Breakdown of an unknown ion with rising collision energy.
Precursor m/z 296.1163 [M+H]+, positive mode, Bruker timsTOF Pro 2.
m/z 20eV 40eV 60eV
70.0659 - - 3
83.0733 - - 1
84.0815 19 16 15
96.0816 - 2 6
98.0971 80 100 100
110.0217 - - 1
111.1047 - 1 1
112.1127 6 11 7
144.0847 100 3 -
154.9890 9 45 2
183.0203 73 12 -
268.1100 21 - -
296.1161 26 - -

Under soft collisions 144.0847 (C7H14NS+) leads; under hard collisions 98.0971 (C6H12N+) leads.
{"fragments": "144.0847 C7H14NS+; 112.1127 C7H14N+; 98.0971 C6H12N+; 84.0815 C5H10N+", "formula": "C10H16F3N5S", "name": "1-(2-{[1-(2,2,2-trifluoroethyl)-1H-1,2,3,4-tetrazol-5-yl]sulfanyl}ethyl)piperidine", "smiles": "FC(F)(F)Cn1nnnc1SCCN1CCCCC1"}
